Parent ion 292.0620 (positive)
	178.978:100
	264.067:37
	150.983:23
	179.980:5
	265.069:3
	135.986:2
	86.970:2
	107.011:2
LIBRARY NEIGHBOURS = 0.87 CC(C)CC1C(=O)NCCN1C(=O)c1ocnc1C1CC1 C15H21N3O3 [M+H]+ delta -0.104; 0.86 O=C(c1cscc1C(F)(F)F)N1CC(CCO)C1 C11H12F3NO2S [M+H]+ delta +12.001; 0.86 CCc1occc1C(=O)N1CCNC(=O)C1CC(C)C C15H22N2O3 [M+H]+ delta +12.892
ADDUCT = [M+H-NH3]+
NEUTRAL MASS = 308.0806
CANDIDATE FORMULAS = C12H15F3N2O2S (+2.1 ppm), C9H14ClFN6O3 (+4.1 ppm), C18H13FN2S (+9.5 ppm); 64 CHNOPSFCl formulas within 10 ppm
FORMULA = C12H15F3N2O2S
NAME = (2S)-3,3-dimethyl-2-{[4-(trifluoromethyl)thiophen-3-yl]formamido}butanamide
SMILES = CC(C)(C)C(NC(=O)c1cscc1C(F)(F)F)C(N)=O
INSTRUMENT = Bruker timsTOF Pro 2
COLLISION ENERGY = stepped 20/40/60 eV
CCS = 151.9
